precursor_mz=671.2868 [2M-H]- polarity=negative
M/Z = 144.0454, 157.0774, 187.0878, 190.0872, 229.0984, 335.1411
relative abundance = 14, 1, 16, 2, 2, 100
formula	C20H20N2O3
smiles	N#Cc1cccc(C2CN(C(=O)CCc3ccc(O)cc3)CCO2)c1
instrument	Bruker timsTOF Pro 2
collision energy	20/40/60 eV combined
ccs	251.7
